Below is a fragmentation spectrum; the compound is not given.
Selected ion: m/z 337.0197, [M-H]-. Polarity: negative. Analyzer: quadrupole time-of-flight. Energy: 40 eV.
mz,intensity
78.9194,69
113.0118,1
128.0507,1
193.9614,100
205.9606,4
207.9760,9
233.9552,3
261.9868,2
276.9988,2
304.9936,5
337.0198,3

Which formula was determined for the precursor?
C14H14BrN2O3-
Main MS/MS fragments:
304.9936 C13H10BrN2O2-, 207.9760 C9H7BrN-, 205.9606 C9H5BrN-, 193.9614 C8H5BrN-, 78.9194 Br-
Neutral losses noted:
CH4O (methanol) to 304.9936
Telltale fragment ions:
78.9194 = bromide
Which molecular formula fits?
C14H15BrN2O3
What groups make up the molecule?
ester; amide; methoxy; benzene ring; indole; aryl bromide
Assigned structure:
COC(=O)C(C)NC(=O)Cc1c[nH]c2ccc(Br)cc12
